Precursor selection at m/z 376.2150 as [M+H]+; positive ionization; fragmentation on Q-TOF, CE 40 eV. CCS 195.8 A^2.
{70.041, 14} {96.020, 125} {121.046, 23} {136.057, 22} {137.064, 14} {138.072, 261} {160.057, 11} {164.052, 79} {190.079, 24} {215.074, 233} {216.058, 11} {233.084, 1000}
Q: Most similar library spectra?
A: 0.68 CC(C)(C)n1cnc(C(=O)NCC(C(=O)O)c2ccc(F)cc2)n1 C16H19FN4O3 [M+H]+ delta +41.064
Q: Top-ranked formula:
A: C19H26FN5O2
Q: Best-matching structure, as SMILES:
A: CC(C)(C)n1cnc(C(=O)NCC(c2ccc(F)cc2)N2CCOCC2)n1
